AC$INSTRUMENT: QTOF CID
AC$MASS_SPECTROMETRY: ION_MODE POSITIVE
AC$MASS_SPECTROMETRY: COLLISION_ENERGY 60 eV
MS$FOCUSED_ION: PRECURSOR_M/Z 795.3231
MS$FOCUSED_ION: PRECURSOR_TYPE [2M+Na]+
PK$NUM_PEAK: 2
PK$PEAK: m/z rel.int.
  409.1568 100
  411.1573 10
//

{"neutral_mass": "386.1664", "formula": "C21H26N2O3S", "precursor_ion": "C42H52N4NaO6S2+"}
